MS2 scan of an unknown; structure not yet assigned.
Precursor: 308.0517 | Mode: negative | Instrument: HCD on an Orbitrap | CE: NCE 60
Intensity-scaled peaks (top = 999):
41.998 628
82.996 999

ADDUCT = [M-H]-
FORMULA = C15H16ClNO2S
SMILES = O=C(CCc1cccc(Cl)c1)NCC(O)c1cccs1
